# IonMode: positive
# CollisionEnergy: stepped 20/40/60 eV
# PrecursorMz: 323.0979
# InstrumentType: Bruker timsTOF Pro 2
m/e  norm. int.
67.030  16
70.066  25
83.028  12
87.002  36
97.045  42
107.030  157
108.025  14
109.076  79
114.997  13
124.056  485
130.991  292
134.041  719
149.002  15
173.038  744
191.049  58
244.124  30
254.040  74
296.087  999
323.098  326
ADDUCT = [M+H]+
NEUTRAL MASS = 322.0900
PRECURSOR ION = C14H16FN4O2S+
FRAGMENTS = 296.087 C13H15FN3O2S+, 254.040 C10H9FN3O2S+, 134.041 C8H5FN+, 130.991 C3H3N2O2S+, 124.056 C7H7FN+, 109.076 C6H9N2+, 107.030 C7H4F+, 97.045 C6H6F+
NEUTRAL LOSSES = CHN (hydrogen cyanide) to 296.087
FORMULA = C14H15FN4O2S
RDBE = 9
GROUPS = nitrile; sulfonamide; benzene ring; imidazole; aryl fluoride
SMILES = CC(C)n1cnc(S(=O)(=O)NC(C#N)c2ccccc2F)c1
